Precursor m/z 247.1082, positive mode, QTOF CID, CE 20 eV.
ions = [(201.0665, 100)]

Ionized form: [M+H]+
MONOISOTOPIC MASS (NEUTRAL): 246.1004
Formula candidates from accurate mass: C8H17F3N2OS (-1.8 ppm), C13H14N2O3 (+2.0 ppm), C11H16F2N2S (+2.8 ppm), C10H18ClF3O (+4.5 ppm), C9H18F3O2P (+5.2 ppm); 16 CHNOPSFCl formulas within 10 ppm
Molecular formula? C13H14N2O3
Annotated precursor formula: C13H15N2O3+
Name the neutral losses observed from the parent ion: C2H6O (ethanol) to 201.0665
Predicted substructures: ester; benzene ring; pyrazole
Best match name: ethyl 4-hydroxy-1-(4-methylphenyl)-1H-pyrazole-3-carboxylate
Structural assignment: CCOC(=O)c1nn(-c2ccc(C)cc2)cc1O
